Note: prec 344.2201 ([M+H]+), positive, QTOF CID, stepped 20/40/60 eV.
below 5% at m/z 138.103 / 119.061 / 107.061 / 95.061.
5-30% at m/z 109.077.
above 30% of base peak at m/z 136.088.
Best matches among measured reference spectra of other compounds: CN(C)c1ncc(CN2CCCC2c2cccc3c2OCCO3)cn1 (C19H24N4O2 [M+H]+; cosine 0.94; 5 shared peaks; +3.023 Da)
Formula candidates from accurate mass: C17H25N7O (+2.2 ppm), C13H30FN3O6 (+2.8 ppm), C11H27F2N7O3 (-4.4 ppm), C12H31FN5O3P (-5.9 ppm); 23 CHNOPSFCl formulas within 10 ppm
MolecularFormula: C17H25N7O
Please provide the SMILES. C1(C(N)=O)CN(Cc2cnc(N(C)C)nc2)CC1c1cnn(C)c1C
